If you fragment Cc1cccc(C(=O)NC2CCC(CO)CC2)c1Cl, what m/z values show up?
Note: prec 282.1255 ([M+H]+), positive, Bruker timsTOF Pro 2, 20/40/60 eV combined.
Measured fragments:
dominant (above 30% of base peak)	153.0112, 170.0377, 282.1260
intermediate (5-30%)	67.0547, 89.0394, 91.0551, 95.0863, 125.0162, 127.0318
minor (below 5%)	65.0394, 77.0392, 93.0708, 99.0004, 264.1147
Collision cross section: 167.7
